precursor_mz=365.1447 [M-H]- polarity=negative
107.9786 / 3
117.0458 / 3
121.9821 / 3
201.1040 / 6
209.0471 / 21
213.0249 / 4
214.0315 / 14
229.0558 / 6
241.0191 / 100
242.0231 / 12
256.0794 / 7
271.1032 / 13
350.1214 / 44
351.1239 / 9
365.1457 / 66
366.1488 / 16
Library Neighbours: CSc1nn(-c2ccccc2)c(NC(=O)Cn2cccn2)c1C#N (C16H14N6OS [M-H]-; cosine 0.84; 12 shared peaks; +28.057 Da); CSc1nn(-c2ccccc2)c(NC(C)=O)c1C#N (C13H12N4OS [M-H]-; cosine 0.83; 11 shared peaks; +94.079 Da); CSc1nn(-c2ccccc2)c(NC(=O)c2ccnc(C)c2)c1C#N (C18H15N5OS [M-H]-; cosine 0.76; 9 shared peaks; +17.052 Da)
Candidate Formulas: C20H22N4OS (+1.5 ppm), C9H22ClF3N8O2 (+3.7 ppm), C12H26F4N4S2 (-4.2 ppm), C13H25F3O8 (+5.0 ppm), C11H21F2N8O2P (+7.3 ppm); 83 CHNOPSFCl formulas within 10 ppm
Formula: C20H22N4OS
Groups: amide, nitrile, thioether, benzene ring, pyrazole
Smiles: N#Cc1c(SC)nn(-c2ccccc2)c1NC(=O)CC1CC2CCC1C2
Instrument: Bruker timsTOF Pro 2
Collision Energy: 40 eV
Ccs: 194.7
